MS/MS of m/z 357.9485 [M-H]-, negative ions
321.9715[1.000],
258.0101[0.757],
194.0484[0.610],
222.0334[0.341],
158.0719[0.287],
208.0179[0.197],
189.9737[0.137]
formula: C9H11Cl2N3O4S2
neutral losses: ClH (hydrogen chloride) to 321.9715
smiles: C(Cl)C1Nc2cc(Cl)c(S(N)(=O)=O)cc2S(=O)(=O)N1C
name: methyclothiazide
instrument: Orbitrap ID-X
collision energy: NCE 30
